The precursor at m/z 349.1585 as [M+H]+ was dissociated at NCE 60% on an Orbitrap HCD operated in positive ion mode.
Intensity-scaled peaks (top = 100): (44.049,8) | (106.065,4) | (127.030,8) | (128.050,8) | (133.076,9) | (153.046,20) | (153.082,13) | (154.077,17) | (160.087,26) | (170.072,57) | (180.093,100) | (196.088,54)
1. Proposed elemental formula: C16H18F2N6O
2. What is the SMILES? Cc1nc(N2CCN(c3ncnc(C4CC4)c3F)CC2)[nH]c(=O)c1F
